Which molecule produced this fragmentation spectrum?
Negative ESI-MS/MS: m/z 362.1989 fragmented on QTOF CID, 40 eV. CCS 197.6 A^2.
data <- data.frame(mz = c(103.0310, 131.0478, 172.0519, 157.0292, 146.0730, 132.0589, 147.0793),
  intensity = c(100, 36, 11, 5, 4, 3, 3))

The [M-H]- assignment implies a neutral mass of 362.1989 + 1.0073 = 363.2062 Da.
A 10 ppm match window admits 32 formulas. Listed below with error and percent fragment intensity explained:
C21H25N5O +0.7 ppm, 100%
C18H26FN5O2 -2.4 ppm, 100%
C19H30N3O2P -3.8 ppm, 100%
C16H25F4N5 +4.3 ppm, 100%
C21H25N5O or C16H25F4N5? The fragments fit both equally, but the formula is C21H25N5O (+0.7 ppm, RDBE 12).
What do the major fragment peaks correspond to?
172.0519 C9H6N3O-, loss of C12H18N2
157.0292 C8H3N3O-, loss of C13H21N2
146.0730 C8H8N3-, loss of C13H16N2O
132.0589 C7H6N3-, loss of C14H18N2O
103.0310 C6H3N2-, loss of C15H21N3O
Structure: C1CC(NC(=O)CN(C)c2ccc(C#N)cn2)CCN1Cc1ccccc1 (C21H25N5O).
